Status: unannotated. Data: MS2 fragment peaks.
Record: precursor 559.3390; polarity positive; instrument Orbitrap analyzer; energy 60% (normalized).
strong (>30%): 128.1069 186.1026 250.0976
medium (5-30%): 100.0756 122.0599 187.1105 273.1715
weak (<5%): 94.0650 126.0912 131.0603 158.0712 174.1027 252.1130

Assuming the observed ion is [M+H]+, M is 559.3390 - 1.0073 = 558.3317 Da.
Even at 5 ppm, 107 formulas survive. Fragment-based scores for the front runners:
C32H42N6O3 -0.2 ppm, 100%
C27H43ClN10O +1.3 ppm, 100%
C26H43N10O2P +1.6 ppm, 100%
Fragment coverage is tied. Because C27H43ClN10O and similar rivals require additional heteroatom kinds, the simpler C32H42N6O3 is chosen (-0.2 ppm; RDBE 15).
Working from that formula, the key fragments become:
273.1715 C15H21N4O+, loss of C17H22N2O2
250.0976 C15H12N3O+, loss of C17H31N3O2
128.1069 C7H14NO+, loss of C25H29N5O2
122.0599 C7H8NO+, loss of C25H35N5O2
100.0756 C5H10NO+, loss of C27H33N5O2; methylene-morpholinium
Verdict: c1(O)ccc(C)nc1Cn1c(NCCCN2CCOCC2)nc2ccc(CNc3cc(C)ccc3CCCO)cc21 (formula C32H42N6O3).
